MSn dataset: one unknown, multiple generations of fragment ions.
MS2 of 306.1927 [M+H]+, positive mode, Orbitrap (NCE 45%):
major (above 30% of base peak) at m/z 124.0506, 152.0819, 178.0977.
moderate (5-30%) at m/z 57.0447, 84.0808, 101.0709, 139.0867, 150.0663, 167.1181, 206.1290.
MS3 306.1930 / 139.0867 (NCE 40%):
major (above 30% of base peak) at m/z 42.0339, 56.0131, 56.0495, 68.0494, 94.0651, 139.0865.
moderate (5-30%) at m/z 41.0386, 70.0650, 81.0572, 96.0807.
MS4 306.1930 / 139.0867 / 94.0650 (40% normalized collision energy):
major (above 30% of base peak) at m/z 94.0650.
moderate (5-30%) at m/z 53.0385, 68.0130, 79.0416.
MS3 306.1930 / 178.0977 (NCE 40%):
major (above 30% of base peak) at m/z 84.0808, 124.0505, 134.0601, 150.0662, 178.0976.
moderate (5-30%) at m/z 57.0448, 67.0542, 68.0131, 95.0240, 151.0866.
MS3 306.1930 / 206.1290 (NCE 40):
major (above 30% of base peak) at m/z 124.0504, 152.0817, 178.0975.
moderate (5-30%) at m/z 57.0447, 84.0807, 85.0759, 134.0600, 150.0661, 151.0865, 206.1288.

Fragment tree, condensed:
C15H24N5O2+, minus C8H13N3O gives C7H11N2O+, minus CH3NO gives C6H8N+
C15H24N5O2+, minus C6H12N2O gives C9H12N3O+
C15H24N5O2+, minus C4H8N2O gives C11H16N3O+
What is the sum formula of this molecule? C15H23N5O2
What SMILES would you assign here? CCOc1cc(N2CCC(N3CCCNC3=O)CC2)ncn1
